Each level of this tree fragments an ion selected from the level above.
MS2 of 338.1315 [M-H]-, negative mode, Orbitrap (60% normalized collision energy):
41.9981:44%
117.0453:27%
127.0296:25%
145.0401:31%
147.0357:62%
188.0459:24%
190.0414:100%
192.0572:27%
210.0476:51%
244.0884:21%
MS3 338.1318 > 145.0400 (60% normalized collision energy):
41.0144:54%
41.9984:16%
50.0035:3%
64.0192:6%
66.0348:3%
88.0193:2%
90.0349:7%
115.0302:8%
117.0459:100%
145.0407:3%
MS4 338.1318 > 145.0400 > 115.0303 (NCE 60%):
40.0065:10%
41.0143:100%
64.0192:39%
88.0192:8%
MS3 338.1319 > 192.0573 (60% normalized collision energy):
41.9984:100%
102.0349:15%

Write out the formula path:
C16H18F2N3O3- -(C8H13F2NO2)-> C8H5N2O- -(CH2O)-> C7H3N2-
C16H18F2N3O3- -(C7H11FO2)-> C9H7FN3O-
{"formula": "C16H19F2N3O3", "smiles": "O=C(NC1(CCO)CCOCC1)c1cccc2[nH]c(C(F)F)nc12", "name": "2-(difluoromethyl)-N-[4-(2-hydroxyethyl)oxan-4-yl]-1H-1,3-benzodiazole-4-carboxamide"}
